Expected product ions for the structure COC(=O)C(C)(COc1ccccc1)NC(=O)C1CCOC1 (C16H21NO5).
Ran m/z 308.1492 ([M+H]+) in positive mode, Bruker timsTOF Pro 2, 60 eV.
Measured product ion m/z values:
strong (>30%): 77.039 [C6H5+] 105.070 [C8H9+] 124.076 [C7H10NO+]
medium (5-30%): 68.049 [C4H6N+] 69.034 [C4H5O+] 69.070 79.054 [C6H7+] 84.045 [C4H6NO+] 85.028 [C4H5O2+] 96.081 [C6H10N+] 103.055 [C8H7+] 133.065 [C9H9O+] 150.092 [C9H12NO+]
weak (<5%): 71.050 [C4H7O+] 81.033 [C5H5O+] 81.070 [C6H9+] 82.065 [C5H8N+] 99.044 [C5H7O2+] 117.057 [C5H9O3+] 145.026
CCS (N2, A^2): 169.0
